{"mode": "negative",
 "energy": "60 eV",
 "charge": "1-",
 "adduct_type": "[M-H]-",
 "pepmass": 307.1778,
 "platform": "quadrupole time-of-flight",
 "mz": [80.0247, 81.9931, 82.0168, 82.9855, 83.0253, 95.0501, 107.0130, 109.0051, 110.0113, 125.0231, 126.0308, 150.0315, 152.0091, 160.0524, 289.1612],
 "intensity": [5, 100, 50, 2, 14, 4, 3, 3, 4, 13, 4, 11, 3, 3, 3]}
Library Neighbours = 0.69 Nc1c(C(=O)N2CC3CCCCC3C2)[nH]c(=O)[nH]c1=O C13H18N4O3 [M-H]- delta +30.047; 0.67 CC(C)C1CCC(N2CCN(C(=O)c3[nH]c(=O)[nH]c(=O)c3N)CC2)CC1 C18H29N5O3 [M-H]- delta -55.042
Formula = C15H24N4O3
Fragments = 150.0315 C6H4N3O2-; 83.0253 C3H3N2O-; 82.0168 C3H2N2O-
Groups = amide, pyrimidine
Smiles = CC(C)CC1CCCCCN1C(=O)c1[nH]c(=O)[nH]c(=O)c1N
